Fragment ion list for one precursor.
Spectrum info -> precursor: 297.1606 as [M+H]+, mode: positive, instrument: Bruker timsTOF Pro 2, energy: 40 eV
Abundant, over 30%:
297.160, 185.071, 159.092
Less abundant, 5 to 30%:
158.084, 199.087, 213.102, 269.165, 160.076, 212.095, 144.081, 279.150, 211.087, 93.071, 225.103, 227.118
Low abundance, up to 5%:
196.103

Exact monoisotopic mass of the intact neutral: 296.1525
Precursor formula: C18H21N2O2+
Fragment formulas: 269.165 C17H21N2O+; 213.102 C13H13N2O+; 212.095 C13H12N2O+; 199.087 C12H11N2O+; 185.071 C11H9N2O+; 159.092 C10H11N2+; 158.084 C10H10N2+; 144.081 C10H10N+
What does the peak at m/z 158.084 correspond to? C10H10N2+
Neutral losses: CO (carbon monoxide) to 269.165
Give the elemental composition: C18H20N2O2
What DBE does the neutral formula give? 10
Groups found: amide, benzene ring, pyridine
Proposed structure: Cc1nc2ccccc2cc1NC(=O)C1(C)CC2CCC1O2
